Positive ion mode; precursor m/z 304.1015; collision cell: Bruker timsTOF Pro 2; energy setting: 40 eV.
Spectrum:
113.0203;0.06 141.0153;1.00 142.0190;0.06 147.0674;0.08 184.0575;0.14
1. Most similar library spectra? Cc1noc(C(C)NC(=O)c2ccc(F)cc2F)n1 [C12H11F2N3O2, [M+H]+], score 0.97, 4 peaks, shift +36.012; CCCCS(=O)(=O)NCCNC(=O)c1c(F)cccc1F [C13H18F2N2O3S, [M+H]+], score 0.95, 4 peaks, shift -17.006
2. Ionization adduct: [M+H]+
3. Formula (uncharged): C14H11F2N5O
4. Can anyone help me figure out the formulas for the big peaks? 184.0575 C9H8F2NO+; 141.0153 C7H3F2O+; 113.0203 C6H3F2+
5. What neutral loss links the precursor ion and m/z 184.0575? C5H4N4
6. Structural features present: amide, nitrile, benzene ring, aryl fluoride
7. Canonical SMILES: C(CNc1nccnc1C#N)NC(=O)c1c(F)cccc1F
8. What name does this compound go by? N-{2-[(3-cyanopyrazin-2-yl)amino]ethyl}-2,6-difluorobenzamide
